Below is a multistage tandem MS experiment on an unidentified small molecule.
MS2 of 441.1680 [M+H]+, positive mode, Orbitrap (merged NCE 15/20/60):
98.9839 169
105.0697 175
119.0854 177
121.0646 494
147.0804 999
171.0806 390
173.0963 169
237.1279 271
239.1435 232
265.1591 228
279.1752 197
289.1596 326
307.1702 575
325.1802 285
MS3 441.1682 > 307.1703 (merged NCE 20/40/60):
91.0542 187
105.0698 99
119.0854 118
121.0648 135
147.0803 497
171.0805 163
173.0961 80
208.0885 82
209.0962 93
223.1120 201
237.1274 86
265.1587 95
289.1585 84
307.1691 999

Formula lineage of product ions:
C21H30O8P+ -(H7O6P)-> C21H23O2+
What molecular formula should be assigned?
C21H29O8P
What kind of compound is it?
Lipids and lipid-like molecules > Steroids and steroid derivatives > Pregnane steroids
Propose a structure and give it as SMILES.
CC12C=CC(=O)C=C1CCC1C2C(O)CC2(C)C1CCC2(O)C(=O)COP(=O)(O)O
Common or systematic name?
Prednisolone phosphate
